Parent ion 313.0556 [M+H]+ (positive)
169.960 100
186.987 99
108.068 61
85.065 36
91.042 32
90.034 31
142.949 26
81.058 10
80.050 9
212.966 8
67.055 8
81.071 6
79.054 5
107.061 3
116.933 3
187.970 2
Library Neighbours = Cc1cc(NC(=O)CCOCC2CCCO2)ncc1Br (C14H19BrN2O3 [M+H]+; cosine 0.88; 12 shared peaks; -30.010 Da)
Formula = C13H17BrN2O2
Fragments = 186.987 C6H8BrN2+; 169.960 C6H5BrN+; 108.068 C6H8N2+
Smiles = Cc1cc(NC(=O)CC2CCCCO2)ncc1Br
Instrument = Bruker timsTOF Pro 2
Collision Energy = 60 eV
